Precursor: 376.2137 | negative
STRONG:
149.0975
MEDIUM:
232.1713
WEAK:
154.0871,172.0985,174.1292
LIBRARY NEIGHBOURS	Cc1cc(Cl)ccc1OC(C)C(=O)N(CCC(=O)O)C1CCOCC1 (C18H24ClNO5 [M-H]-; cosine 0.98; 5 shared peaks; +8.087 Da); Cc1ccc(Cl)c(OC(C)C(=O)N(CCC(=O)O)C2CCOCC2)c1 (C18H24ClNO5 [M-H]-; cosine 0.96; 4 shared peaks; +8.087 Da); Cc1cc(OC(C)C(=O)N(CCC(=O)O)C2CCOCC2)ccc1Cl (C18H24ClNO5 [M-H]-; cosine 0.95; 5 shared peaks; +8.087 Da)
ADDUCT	[M-H]-
NEUTRAL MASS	377.2202
FORMULA	C21H31NO5
FRAGMENTS	232.1713 C15H22NO-, 174.1292 C12H16N-, 149.0975 C10H13O-
SMILES	Cc1ccc(C(C)C)c(OC(C)C(=O)N(CCC(=O)O)C2CCOCC2)c1
INSTRUMENT	Bruker timsTOF Pro 2
COLLISION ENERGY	40 eV
CCS	197.4
